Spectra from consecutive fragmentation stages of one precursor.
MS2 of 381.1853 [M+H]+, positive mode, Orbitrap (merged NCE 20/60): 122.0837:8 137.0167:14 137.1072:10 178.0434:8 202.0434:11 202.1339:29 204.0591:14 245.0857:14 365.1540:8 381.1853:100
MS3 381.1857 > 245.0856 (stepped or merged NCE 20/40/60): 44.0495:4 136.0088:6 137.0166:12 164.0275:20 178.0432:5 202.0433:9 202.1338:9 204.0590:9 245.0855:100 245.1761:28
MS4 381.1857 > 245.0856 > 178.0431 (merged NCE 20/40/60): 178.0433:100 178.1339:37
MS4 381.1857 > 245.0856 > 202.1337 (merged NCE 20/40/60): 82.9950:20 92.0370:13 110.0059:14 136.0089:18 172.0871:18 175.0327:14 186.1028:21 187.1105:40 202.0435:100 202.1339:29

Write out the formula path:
C20H25N6S+ -(C8H12N2)-> C12H13N4S+ -(C4H5N)-> C8H8N3S+
Question: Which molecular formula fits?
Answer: C20H24N6S
Question: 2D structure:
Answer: CC(C)(C)c1ccc(N2CC3CN(c4nc5cnccc5s4)CC3C2)nn1
